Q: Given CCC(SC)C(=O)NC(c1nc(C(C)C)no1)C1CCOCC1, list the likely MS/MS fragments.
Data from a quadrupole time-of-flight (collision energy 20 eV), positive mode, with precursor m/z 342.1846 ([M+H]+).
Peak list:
m/e | rel_int
:--- | :---
342.185 | 639
266.186 | 96
230.122 | 190
226.155 | 382
209.129 | 120
179.119 | 34
114.092 | 697
97.066 | 74
91.039 | 41
89.043 | 999
CCS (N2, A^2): 179.3
